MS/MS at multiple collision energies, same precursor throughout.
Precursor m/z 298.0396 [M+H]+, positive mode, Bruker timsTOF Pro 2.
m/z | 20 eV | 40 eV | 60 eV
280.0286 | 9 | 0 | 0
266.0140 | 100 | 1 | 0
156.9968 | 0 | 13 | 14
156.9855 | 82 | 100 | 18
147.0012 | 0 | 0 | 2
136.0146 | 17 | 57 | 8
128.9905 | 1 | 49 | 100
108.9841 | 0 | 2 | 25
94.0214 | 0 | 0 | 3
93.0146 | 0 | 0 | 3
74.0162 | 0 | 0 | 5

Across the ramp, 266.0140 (C11H6ClFN3O2+) is the base peak at the low end and 128.9905 (C6H3ClF+) at the high end.
What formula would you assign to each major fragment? 266.0140 C11H6ClFN3O2+; 156.9855 C7H3ClFO+; 136.0146 C5H2N3O2+; 128.9905 C6H3ClF+; 108.9841 C6H2Cl+
Which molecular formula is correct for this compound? C12H9ClFN3O3
Identify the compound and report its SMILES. COC(=O)c1[nH]ncc1NC(=O)c1ccc(F)c(Cl)c1
Compound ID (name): methyl 4-(3-chloro-4-fluorobenzamido)-1H-pyrazole-3-carboxylate
